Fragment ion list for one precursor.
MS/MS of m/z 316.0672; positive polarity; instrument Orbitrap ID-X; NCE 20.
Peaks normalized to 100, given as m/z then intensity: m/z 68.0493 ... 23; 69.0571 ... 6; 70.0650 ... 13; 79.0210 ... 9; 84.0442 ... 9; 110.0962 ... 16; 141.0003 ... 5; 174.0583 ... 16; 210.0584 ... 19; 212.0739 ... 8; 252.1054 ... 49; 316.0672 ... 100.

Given [M+H]+, one obtains M = 316.0672 - 1.0073 = 315.0599 Da.
Considering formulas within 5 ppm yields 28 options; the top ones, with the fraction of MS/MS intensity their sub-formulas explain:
C13H17NO4S2 +0.1 ppm, 100%
C11H11F2N5O2S -0.7 ppm, 100%
C12H15FN3O2PS -2.3 ppm, 100%
Tie-break: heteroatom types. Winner C13H17NO4S2 (+0.1 ppm, RDBE 6); runner-up C11H11F2N5O2S needs more element kinds.
Formulas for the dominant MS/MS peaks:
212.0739 C10H14NO2S+, loss of C3H4O2S
210.0584 C10H12NO2S+, loss of C3H6O2S
174.0583 C7H12NO2S+, loss of C6H6O2S
79.0210 C2H7OS+, loss of C11H11NO3S
70.0650 C4H8N+, loss of C9H10O4S2; pyrrolinium (proline/pyrrolidine immonium)
69.0571 C4H7N+, loss of C9H11O4S2
68.0493 C4H6N+, loss of C9H12O4S2
The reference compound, O=S(=O)(c1ccccc1)C1CCN(S(=O)(=O)C2CC2)C1, has the formula C13H17NO4S2.
